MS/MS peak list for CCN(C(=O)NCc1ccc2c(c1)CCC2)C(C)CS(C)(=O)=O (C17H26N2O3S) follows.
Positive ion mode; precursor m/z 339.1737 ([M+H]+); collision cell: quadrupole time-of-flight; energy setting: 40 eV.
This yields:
131.086 [100%] (C10H11+), 166.090 [45%] (C6H16NO2S+), 72.081 [40%] (C4H10N+), 86.096 [19%] (C5H12N+), 95.016 [13%] (C2H7O2S+), 91.054 [9%] (C7H7+), 116.062 [5%] (C9H8+), 121.032 [3%] (C4H9O2S+), 129.071 [3%] (C10H9+), 168.087 [3%]
